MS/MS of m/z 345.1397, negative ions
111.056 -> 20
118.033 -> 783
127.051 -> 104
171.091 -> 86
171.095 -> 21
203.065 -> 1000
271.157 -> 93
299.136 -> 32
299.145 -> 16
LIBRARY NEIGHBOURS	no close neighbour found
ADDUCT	[M-H]-
CANDIDATE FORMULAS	C11H21F3N4O5 (+1.7 ppm), C17H22N4O2S (+1.8 ppm), C16H24ClFN2O3 (+3.0 ppm), C12H23ClN8S (+4.3 ppm); 69 CHNOPSFCl formulas within 10 ppm
FORMULA	C17H22N4O2S
PRECURSOR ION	C17H21N4O2S-
FRAGMENTS	299.136 C16H19N4S-; 203.065 C11H11N2S-; 127.051 C5H7N2O2-
RDBE	9
SMILES	CCNC(=O)CNC(=O)CSc1nccn1-c1ccc(C)cc1C
INSTRUMENT	Bruker timsTOF Pro 2
COLLISION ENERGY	20/40/60 eV combined
CCS	182.2
